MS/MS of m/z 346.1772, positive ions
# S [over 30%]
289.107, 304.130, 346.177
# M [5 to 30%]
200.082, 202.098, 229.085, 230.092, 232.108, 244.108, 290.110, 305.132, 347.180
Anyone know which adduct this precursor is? [M+H]+. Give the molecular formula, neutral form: C18H23N3O4. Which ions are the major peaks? 304.130 C15H18N3O4+, 289.107 C14H15N3O4+, 202.098 C11H12N3O+. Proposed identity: methyl 3-[3-methoxy-4-(propan-2-yloxy)phenyl]-5H,6H,7H,8H-[1,2,4]triazolo[4,3-a]pyridine-6-carboxylate. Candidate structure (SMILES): COC(=O)C1CCc2nnc(-c3ccc(OC(C)C)c(OC)c3)n2C1. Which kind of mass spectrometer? Bruker timsTOF Pro 2. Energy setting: 20/40/60 eV combined. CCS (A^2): 187.4.
